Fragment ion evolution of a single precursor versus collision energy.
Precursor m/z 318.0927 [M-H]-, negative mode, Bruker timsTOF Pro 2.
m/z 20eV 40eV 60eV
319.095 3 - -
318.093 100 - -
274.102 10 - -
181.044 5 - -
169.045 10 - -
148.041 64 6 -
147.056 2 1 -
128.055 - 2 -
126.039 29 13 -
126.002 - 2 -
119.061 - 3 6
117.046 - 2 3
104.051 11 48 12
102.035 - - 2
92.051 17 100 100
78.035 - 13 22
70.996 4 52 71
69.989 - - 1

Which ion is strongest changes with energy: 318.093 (C15H16N3O3S-) at the low end, 92.051 (C6H6N-) at the high end.
fragments	169.045 C7H9N2OS-; 148.041 C8H6NO2-; 126.039 C6H8NS-; 104.051 C7H6N-; 92.051 C6H6N-; 78.035 C5H4N-
formula	C15H17N3O3S
smiles	CCc1nc(C)c(C(=O)NC(Cc2ccncc2)C(=O)O)s1
